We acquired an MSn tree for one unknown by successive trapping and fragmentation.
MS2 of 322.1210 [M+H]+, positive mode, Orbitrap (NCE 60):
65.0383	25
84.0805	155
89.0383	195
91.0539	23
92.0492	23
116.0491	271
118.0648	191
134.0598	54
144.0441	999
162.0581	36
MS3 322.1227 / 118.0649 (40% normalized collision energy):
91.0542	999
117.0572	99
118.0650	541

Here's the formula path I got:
C15H20N3O3S+, minus C7H12N2O3S gives C8H8N+
Question: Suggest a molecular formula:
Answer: C15H19N3O3S
Question: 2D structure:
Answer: CS(=O)(=O)N1CCCC(NC(=O)c2cc3ccccc3[nH]2)C1
